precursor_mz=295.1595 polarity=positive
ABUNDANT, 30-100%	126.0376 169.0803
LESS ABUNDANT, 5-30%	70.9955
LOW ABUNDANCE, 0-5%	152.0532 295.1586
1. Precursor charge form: [M+H]+
2. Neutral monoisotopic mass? 294.1514
3. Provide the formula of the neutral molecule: C14H22N4OS
4. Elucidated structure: CCc1nc(CNC(C)c2nc(C(C)(C)C)no2)cs1
5. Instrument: Bruker timsTOF Pro 2
6. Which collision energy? 20/40/60 eV combined
7. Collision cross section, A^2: 168.0
